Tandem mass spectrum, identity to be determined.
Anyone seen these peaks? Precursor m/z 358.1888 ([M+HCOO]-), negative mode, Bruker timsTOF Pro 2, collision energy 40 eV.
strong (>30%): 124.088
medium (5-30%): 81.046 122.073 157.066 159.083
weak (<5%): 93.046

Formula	C17H23N5O
Smiles	Cc1ccc(CCC(=O)NC2CNCC2n2ccnn2)c(C)c1
